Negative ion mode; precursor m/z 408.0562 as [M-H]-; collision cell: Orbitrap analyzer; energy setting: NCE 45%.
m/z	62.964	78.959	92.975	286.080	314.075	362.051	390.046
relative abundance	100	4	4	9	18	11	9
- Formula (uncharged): C14H15F3N3O6P
- Proposed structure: O=c1[nH]c2cc(C(F)(F)F)c(N3CCOCC3)cc2n(CP(=O)(O)O)c1=O
- Title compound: Fanapanel
